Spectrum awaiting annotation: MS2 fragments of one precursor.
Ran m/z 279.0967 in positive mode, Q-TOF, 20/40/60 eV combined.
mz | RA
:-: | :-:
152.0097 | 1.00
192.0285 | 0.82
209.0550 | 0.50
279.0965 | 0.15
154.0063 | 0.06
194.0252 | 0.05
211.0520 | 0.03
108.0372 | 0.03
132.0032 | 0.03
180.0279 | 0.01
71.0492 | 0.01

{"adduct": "[M+H]+", "precursor_ion": "C14H16FN2OS+", "formula": "C14H15FN2OS", "rdbe": "8", "groups": "amide, benzene ring, thiazole, aryl fluoride", "smiles": "CCCC(=O)NCc1nc(-c2ccccc2F)cs1"}
